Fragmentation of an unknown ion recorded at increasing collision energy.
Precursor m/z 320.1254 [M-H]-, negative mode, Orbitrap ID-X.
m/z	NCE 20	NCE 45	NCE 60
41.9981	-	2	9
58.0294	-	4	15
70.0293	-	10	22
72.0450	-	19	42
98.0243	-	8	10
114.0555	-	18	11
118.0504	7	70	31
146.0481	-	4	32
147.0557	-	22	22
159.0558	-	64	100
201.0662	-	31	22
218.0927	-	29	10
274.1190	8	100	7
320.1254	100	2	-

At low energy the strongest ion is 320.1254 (C15H18N3O5-), but at high energy 159.0558 (C9H7N2O-) outgrows it.
{"fragments": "274.1190 C14H16N3O3-, 218.0927 C11H12N3O2-, 201.0662 C11H9N2O2-, 159.0558 C9H7N2O-, 147.0557 C8H7N2O-, 146.0481 C8H6N2O-, 118.0504 C4H8NO3-, 114.0555 C5H8NO2-", "formula": "C15H19N3O5", "smiles": "CC(O)(CNC(=O)CCCc1ccc2[nH]c(=O)[nH]c2c1)C(=O)O"}
